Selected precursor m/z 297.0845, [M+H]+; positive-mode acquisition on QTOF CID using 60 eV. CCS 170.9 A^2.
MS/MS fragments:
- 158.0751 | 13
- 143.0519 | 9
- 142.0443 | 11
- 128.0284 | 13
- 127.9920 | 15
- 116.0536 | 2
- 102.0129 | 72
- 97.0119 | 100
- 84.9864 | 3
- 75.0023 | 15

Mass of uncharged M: 296.0766. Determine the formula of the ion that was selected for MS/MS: C12H17N4OS2+. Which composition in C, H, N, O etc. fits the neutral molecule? C12H16N4OS2. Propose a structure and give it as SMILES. CC(C)(C)c1nnc(NC(=O)NCc2cccs2)s1.
